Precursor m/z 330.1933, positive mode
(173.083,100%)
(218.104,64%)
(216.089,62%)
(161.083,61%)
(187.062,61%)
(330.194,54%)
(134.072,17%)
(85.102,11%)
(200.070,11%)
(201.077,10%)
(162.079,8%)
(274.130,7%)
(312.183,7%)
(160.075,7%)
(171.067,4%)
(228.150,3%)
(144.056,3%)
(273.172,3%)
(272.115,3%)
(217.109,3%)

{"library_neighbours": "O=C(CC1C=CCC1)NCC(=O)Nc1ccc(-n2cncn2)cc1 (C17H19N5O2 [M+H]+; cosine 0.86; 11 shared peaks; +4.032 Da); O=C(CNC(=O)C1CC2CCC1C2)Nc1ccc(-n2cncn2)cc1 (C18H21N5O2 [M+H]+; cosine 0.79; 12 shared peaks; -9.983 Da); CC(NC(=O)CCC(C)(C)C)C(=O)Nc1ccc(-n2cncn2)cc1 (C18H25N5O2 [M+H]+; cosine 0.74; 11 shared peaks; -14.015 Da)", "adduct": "[M+H]+", "neutral_mass": "329.1852", "formula": "C17H23N5O2", "fragments": "218.104 C10H12N5O+, 216.089 C10H10N5O+, 187.062 C9H7N4O+, 173.083 C9H9N4+, 161.083 C8H9N4+", "smiles": "CC(C(=O)NCC(=O)Nc1ccc(-n2cncn2)cc1)C(C)(C)C", "instrument": "Bruker timsTOF Pro 2", "collision_energy": "40 eV", "ccs": "193.4"}
